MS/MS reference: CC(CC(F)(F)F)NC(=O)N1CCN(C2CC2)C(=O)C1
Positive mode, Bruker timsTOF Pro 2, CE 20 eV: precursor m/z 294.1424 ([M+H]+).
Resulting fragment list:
mass	Intensity %	Annotation
294.143	6.5	C12H19F3N3O2+
266.148	4.7	C11H19F3N3O+
141.103	10.1	C7H13N2O+
139.087	29.2	C7H11N2O+
113.108	100.0	C6H13N2+
96.081	2.5	C6H10N+
84.081	4.5	C5H10N+
CCS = 159.6
